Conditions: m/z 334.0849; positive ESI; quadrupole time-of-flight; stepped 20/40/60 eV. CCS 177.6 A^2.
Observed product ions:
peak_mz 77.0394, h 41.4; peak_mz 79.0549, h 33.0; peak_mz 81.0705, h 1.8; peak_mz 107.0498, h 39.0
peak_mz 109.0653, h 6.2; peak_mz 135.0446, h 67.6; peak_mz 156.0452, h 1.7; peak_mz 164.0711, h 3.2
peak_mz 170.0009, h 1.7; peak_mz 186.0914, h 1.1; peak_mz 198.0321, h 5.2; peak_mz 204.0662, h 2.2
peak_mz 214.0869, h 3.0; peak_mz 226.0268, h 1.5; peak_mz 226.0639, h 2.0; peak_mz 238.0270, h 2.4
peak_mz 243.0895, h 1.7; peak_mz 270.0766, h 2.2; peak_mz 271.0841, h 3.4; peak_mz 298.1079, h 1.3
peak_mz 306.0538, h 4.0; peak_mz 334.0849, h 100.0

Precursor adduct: [M+H]+. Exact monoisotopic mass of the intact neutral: 333.0768. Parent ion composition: C17H17ClNO4+. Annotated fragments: 135.0446 C8H7O2+, 109.0653 C7H9O+, 107.0498 C7H7O+, 79.0549 C6H7+, 77.0394 C6H5+. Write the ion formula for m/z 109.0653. C7H9O+. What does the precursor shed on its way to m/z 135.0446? C9H10ClNO2. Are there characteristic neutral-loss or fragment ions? 77.0394 = phenyl. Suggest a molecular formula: C17H16ClNO4. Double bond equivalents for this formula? 10. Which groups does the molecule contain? amide, benzene ring, furan, aryl chloride. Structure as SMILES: O=C(Nc1cc2c(cc1Cl)OCCCO2)c1ccoc1C1CC1. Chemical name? N-(8-chloro-3,4-dihydro-2H-1,5-benzodioxepin-7-yl)-2-cyclopropylfuran-3-carboxamide.
